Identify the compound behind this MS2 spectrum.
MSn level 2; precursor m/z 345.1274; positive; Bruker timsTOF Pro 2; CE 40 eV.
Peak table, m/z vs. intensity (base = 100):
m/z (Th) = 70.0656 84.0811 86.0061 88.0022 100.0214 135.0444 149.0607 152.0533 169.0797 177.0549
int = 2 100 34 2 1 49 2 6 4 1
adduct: [M+H]+
formula: C18H20N2O3S
smiles: O=C(CCc1ccc2c(c1)OCO2)N1CCCCC1c1nccs1
name: 3-(1,3-dioxaindan-5-yl)-1-[2-(1,3-thiazol-2-yl)piperidin-1-yl]propan-1-one
